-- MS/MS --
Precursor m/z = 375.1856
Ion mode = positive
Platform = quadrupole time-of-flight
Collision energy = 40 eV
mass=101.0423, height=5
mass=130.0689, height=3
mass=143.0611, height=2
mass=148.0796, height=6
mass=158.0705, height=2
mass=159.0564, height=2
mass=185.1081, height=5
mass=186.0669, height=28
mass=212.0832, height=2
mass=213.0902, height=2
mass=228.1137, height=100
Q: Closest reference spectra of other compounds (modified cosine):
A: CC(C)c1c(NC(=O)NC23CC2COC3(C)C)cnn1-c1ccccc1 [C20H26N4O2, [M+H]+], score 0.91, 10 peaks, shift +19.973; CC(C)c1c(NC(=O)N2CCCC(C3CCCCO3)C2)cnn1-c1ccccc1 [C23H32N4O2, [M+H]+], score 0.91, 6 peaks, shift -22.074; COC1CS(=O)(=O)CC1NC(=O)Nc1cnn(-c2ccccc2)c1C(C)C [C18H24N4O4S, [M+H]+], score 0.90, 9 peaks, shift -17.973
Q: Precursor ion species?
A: [M+H]+
Q: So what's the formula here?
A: C19H26N4O2S
Q: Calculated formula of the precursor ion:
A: C19H27N4O2S+
Q: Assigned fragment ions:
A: 228.1137 C13H14N3O+; 186.0669 C10H8N3O+; 148.0796 C6H14NOS+
Q: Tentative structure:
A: O=C(Nc1cnn(-c2ccccc2)c1C(C)C)N1CCS(=O)CC(C)C1
